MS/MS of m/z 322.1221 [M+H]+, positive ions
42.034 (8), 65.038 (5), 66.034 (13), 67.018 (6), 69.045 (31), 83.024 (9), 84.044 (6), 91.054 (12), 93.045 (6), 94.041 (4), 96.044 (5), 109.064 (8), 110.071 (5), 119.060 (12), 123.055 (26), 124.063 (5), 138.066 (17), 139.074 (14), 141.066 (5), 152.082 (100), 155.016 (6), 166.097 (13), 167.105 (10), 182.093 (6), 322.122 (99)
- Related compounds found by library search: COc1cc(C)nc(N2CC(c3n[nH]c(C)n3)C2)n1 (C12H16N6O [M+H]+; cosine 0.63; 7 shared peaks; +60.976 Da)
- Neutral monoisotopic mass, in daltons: 321.1147
- Which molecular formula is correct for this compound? C15H19N3O3S
- What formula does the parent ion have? C15H20N3O3S+
- Assign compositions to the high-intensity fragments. 166.097 C8H12N3O+; 152.082 C7H10N3O+; 139.074 C6H9N3O+; 138.066 C6H8N3O+; 123.055 C6H7N2O+
- Any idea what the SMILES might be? CCN(c1nc(C)cc(OC)n1)S(=O)(=O)c1ccc(C)cc1
- Instrument: Orbitrap ID-X, MSn scans merged into one pseudo-MS2
- Which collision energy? stepped or merged NCE 20/40/45/60
